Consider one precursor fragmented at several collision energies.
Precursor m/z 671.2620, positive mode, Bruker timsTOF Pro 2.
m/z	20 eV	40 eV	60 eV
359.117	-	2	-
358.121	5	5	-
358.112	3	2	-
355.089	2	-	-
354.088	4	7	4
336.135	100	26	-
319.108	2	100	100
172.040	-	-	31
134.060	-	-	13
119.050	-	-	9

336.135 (C19H18N3O3+) is most intense at low collision energy but is overtaken by 319.108 (C19H15N2O3+) at high collision energy.
adduct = [2M+H]+
formula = C19H17N3O3
smiles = CN(Cc1cccc(C(N)=O)c1)C(=O)c1ccc(-c2cnco2)cc1
